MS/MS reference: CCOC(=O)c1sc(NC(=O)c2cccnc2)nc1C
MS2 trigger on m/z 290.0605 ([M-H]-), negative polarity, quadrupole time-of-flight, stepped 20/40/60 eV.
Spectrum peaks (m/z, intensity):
mzs: [78.0359, 103.0308, 146.0361, 218.0400, 262.0301, 290.0610]
intensities: [6, 3, 97, 11, 10, 100]
